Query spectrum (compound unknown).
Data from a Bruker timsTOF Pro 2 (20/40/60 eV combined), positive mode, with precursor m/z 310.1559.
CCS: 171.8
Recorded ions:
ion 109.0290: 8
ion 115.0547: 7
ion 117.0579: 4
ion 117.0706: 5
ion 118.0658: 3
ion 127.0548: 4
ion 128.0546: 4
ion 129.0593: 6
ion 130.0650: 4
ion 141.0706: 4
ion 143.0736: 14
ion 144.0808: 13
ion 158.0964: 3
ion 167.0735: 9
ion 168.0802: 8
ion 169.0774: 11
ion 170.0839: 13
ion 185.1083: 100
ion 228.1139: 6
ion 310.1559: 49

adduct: [M+H]+
neutral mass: 309.1477
fragments: 185.1083 C12H13N2+, 170.0839 C11H10N2+, 169.0774 C11H9N2+, 168.0802 C12H10N+, 167.0735 C12H9N+
formula: C18H19N3O2
groups: amide, benzene ring, furan, pyrazole
smiles: Cc1cc(C)n(-c2ccccc2CNC(=O)c2occc2C)n1
